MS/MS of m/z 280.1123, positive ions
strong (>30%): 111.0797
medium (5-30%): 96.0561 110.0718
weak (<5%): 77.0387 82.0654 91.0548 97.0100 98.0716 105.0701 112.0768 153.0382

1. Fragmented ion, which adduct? [M+H]+
2. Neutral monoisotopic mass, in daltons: 279.1041
3. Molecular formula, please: C13H17N3O2S
4. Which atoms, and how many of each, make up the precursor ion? C13H18N3O2S+
5. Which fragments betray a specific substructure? 77.0387 = phenyl
6. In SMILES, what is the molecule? Cc1ccc(S(=O)(=O)Cc2nnc(C)n2C)cc1C
7. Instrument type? Bruker timsTOF Pro 2
8. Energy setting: 60 eV
9. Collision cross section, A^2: 166.2
